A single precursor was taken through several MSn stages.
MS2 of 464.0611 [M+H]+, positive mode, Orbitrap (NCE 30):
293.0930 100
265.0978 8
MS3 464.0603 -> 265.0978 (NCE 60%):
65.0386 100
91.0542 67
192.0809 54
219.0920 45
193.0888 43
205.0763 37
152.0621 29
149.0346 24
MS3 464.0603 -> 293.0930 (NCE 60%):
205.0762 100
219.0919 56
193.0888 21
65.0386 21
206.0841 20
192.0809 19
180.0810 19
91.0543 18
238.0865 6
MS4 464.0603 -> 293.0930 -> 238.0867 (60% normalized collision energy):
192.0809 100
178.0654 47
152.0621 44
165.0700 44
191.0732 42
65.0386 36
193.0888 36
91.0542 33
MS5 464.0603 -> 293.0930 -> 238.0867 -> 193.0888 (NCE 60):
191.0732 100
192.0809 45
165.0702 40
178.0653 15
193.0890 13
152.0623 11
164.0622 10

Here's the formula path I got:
C23H19BrN3O3+ -(C7H6BrNO)-> C16H13N2O2+
C23H19BrN3O3+ -(C6H6BrN)-> C17H13N2O3+ -(C2HNO)-> C15H12NO2+ -(CHO2)-> C14H11N+
1. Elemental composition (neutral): C23H18BrN3O3
2. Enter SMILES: O=C(O)c1ccc(-n2c(C)cc(C=C(C#N)C(=O)Nc3cccc(Br)c3)c2C)cc1
